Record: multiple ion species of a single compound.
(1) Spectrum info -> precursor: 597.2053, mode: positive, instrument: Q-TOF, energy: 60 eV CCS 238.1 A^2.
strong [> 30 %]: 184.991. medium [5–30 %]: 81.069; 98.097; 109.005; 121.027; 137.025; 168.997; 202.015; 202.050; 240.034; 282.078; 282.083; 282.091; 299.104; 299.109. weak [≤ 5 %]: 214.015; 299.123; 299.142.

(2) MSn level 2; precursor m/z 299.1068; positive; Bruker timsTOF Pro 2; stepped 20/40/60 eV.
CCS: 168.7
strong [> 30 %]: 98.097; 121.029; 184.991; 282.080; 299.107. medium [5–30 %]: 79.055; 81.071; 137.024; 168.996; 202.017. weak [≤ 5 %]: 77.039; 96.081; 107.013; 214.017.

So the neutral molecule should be 298.0990 from 597.2053 as [2M+H]+, 298.0995 from 299.1068 as [M+H]+.
formula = C13H18N2O4S
fragments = from the [2M+H]+ precursor, 240.034 C10H10NO4S+, 184.991 C7H5O4S+, 121.027 C7H5O2+, 98.097 C6H12N+, 81.069 C6H9+
smiles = NC1CCCCC1NS(=O)(=O)c1ccc2c(c1)OCO2
name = N-[(1R,2R)-2-aminocyclohexyl]-1,3-dioxaindane-5-sulfonamide
